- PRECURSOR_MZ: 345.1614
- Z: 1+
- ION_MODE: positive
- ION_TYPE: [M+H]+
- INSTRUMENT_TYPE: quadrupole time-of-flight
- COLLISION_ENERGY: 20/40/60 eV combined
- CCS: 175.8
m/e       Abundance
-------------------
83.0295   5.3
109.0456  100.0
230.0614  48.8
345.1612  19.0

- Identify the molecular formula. C19H21FN2O3
- Connectivity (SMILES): CN(CC1CCOC1)C(=O)c1cccnc1OCc1ccccc1F
- Compound: 2-[(2-fluorophenyl)methoxy]-N-methyl-N-[(oxolan-3-yl)methyl]pyridine-3-carboxamide
